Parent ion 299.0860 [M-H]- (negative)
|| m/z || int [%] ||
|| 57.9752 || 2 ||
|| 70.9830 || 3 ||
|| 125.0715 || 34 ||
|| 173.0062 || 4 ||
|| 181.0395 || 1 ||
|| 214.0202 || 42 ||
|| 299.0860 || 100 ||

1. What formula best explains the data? C16H16N2O2S
2. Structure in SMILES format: CC(C)(C)C(=O)Nc1nc(-c2cc3ccccc3o2)cs1
3. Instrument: Orbitrap ID-X
4. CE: merged NCE 20/60
